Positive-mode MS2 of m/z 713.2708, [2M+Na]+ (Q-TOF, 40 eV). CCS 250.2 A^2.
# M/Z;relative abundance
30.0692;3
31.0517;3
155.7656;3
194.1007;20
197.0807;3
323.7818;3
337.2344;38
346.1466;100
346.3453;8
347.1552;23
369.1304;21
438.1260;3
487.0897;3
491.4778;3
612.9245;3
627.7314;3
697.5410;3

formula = C19H23NO3S
precursor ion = C38H46N2NaO6S2+
fragments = 194.1007 C11H16NS+
smiles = O=C(O)C1CCN(C(=O)C2CCSc3ccccc32)C2CCCC12
